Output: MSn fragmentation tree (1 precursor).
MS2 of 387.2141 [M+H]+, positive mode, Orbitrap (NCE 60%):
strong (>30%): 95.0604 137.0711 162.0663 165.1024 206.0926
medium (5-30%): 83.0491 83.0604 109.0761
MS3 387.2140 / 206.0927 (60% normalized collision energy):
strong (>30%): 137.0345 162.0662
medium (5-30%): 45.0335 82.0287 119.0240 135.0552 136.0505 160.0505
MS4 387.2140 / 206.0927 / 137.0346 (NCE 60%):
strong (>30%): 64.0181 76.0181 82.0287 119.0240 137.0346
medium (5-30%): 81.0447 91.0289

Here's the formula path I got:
C19H27N6O3+, minus C9H15N3O gives C10H12N3O2+
Identify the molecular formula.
C19H26N6O3
Suggested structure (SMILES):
Cn1cc(C2OCCCC2NC(=O)Nc2ccc(N3CCOCC3)nc2)cn1
